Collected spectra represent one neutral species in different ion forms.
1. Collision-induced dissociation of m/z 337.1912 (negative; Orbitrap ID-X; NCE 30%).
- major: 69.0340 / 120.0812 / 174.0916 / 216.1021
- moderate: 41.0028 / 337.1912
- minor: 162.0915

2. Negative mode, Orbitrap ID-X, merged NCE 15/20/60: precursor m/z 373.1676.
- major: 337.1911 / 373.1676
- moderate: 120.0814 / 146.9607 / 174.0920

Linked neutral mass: 338.1985 from 337.1912 as [M-H]-, 338.1982 from 373.1676 as [M+Cl]-
Question: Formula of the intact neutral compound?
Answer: C21H26N2O2
Question: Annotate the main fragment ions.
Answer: from the [M-H]- precursor, 216.1021 C13H14NO2-, 174.0916 C11H12NO-, 120.0812 C8H10N-, 69.0340 C4H5O-, 41.0028 C2HO-
Question: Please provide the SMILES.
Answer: c1(C)cc(NC(=O)CCCC(=O)Nc2ccc(C)c(C)c2)ccc1C
